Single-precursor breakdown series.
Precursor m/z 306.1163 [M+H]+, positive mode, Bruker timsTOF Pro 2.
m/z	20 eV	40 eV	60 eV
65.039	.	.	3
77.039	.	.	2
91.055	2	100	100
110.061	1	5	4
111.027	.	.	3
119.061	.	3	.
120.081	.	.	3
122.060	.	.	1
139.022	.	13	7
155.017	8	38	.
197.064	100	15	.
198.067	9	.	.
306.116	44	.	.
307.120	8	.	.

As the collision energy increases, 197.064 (C10H13O2S+) gives way to 91.055 (C7H7+) as the dominant ion.
Which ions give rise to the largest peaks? 197.064 C10H13O2S+, 155.017 C7H7O2S+, 139.022 C7H7OS+, 91.055 C7H7+. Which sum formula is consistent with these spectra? C16H19NO3S. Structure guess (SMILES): Cc1ccc(S(=O)(=O)CCCOc2ccc(C)nc2)cc1.
